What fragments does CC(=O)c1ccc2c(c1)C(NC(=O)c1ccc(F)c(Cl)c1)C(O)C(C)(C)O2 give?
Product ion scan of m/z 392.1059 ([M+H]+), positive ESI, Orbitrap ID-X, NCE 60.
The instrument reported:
intense: 43.0177 [C2H3O+]
moderate: 59.0489 [C3H7O+]; 149.0595 [C9H9O2+]; 156.9849 [C7H3ClFO+]; 177.0911 [C11H13O2+]
faint: 107.0488 [C7H7O+]; 159.0799 [C11H11O+]; 161.0598 [C10H9O2+]
